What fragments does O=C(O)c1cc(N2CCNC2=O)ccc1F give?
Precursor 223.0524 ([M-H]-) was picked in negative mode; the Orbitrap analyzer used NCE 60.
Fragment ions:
| MZ | I(rel) |
| ----- | ----- |
| 179.0622 | 0.020 |
| 159.0561 | 0.678 |
| 116.0502 | 0.035 |
| 90.0345 | 0.108 |
| 85.0403 | 0.230 |
| 75.0237 | 0.021 |
| 73.0079 | 0.037 |
| 66.0345 | 0.037 |
| 41.9981 | 1.000 |
